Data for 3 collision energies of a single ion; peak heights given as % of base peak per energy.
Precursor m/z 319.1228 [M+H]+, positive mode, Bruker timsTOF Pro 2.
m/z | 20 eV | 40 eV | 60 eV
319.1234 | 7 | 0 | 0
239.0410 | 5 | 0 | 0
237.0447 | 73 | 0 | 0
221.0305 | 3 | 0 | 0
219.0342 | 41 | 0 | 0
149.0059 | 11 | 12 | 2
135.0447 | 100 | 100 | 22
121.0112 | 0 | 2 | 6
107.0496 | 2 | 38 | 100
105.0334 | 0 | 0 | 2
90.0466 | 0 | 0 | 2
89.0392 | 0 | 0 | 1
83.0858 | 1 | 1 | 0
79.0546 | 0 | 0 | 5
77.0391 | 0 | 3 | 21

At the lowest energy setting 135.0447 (C8H7O2+) is the base peak; at the highest, 107.0496 (C7H7O+) is.
formula: C15H18N4O2S
smiles: O=C(O)c1ccc(CSc2nnnn2C2CCCCC2)cc1
